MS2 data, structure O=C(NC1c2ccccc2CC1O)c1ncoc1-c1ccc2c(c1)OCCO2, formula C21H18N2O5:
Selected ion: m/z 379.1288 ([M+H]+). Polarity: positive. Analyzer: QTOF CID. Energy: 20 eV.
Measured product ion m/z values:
m/z	Relative intensity	annotation
133.065	125	C9H9O+
230.046	1000	C12H8NO4+
247.072	524	C12H11N2O4+
